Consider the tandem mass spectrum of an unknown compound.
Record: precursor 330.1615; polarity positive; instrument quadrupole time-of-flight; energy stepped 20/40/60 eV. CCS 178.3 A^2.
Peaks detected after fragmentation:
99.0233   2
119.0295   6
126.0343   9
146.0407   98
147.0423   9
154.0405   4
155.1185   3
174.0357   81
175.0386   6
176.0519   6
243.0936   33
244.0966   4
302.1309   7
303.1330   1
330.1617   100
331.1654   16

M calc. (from [M+H]+): 330.1615 - 1.0073 = 329.1542 Da
Formula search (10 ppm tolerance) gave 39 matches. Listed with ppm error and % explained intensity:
C9H22F2N7O2P +0.5 ppm, 88%
C18H20FN3O2 +0.8 ppm, 87%
C8H18F3N9O2 +2.0 ppm, 55%
C13H21ClFN7 +3.4 ppm, 47%
C11H17F2N9O +5.5 ppm, 50%
Tied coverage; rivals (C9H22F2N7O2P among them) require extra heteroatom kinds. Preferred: C18H20FN3O2, +0.8 ppm, RDBE 10.
With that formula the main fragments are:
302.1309 C16H17FN3O2+, loss of ethylene (C2H4)
243.0936 C14H12FN2O+, loss of morpholine (C4H9NO)
174.0357 C10H5FNO+, loss of C8H16N2O
146.0407 C9H5FN+, loss of C9H16N2O2
126.0343 C9H4N+, loss of C9H17FN2O2
Explained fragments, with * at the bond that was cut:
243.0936 *C1CCN(C(=O)c2cnc3ccc(F)cc3c2)C1
174.0357 *C(=O)c1cnc2ccc(F)cc2c1
146.0407 *c1cnc2ccc(F)cc2c1
126.0343 *c1ccc2ncc(*)cc2c1
The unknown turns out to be 6-fluoro-3-[3-(morpholin-4-yl)pyrrolidine-1-carbonyl]quinoline; its formula is C18H20FN3O2 and its SMILES is O=C(c1cnc2ccc(F)cc2c1)N1CCC(N2CCOCC2)C1.
Configuration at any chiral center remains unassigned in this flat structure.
